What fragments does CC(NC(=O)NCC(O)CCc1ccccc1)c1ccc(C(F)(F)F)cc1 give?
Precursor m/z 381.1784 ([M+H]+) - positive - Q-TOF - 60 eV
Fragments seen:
91.0547:100[C7H7+] 131.0862:83 105.0704:33 133.0454:24 116.0624:21[C9H8+] 129.0704:20[C10H9+] 153.0521:12 115.0546:8[C9H7+] 103.0547:8[C8H7+] 79.0551:5 77.0396:4 173.0584:4[C9H8F3+] 128.0632:2
Ion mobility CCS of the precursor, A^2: 187.5
